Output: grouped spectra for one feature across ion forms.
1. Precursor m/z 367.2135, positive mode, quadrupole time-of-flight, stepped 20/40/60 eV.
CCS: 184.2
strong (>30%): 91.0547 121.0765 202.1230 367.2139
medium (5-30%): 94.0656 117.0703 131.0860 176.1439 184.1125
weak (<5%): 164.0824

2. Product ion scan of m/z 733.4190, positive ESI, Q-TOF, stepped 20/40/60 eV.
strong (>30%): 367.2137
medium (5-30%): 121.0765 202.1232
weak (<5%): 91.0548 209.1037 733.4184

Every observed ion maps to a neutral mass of 366.2062 from 367.2135 as [M+H]+; 366.2059 from 733.4190 as [2M+H]+.
Q: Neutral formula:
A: C21H26N4O2
Q: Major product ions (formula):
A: from the [M+H]+ precursor, 202.1230 C13H16NO+, 121.0765 C7H9N2+, 117.0703 C9H9+, 94.0656 C6H8N+, 91.0547 C7H7+
Q: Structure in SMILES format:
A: CC1CCN(C(=O)C(=O)NC2CCc3cn[nH]c3C2)CC1c1ccccc1
